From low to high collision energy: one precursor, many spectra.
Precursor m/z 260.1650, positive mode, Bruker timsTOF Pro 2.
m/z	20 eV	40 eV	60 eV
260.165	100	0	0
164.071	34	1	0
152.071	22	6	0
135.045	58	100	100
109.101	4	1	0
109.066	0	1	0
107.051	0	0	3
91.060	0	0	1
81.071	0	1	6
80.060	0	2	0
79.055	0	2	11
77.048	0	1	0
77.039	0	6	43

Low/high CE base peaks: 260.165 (C16H22NO2+) / 135.045 (C8H7O2+).
- So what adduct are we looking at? [M+H-CH3OH]+
- Which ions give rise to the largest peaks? 164.071 C9H10NO2+; 152.071 C8H10NO2+; 135.045 C8H7O2+; 79.055 C6H7+; 77.039 C6H5+
- So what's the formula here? C17H25NO3
- Elucidated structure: COC1CCC(C)(CNC(=O)c2occ3c2CCC3)CC1
- Name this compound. N-[(4-methoxy-1-methylcyclohexyl)methyl]-4H,5H,6H-cyclopenta[c]furan-1-carboxamide
